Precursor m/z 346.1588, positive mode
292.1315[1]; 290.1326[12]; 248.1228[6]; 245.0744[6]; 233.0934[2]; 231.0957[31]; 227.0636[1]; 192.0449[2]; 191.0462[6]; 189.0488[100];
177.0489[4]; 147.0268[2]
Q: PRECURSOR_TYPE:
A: [M+H]+
Q: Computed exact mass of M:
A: 345.1511
Q: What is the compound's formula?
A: C18H23N3O2S
Q: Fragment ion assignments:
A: 290.1326 C15H20N3OS+; 248.1228 C13H18N3S+; 245.0744 C13H13N2OS+; 231.0957 C13H15N2S+; 189.0488 C10H9N2S+
Q: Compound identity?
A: N-{4-[4-(3-acetamidobutyl)phenyl]-1,3-thiazol-2-yl}propanamide
Q: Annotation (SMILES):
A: CCC(=O)Nc1nc(-c2ccc(CCC(C)NC(C)=O)cc2)cs1
Q: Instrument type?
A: Bruker timsTOF Pro 2
Q: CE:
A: 40 eV
Q: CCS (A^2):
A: 179.9
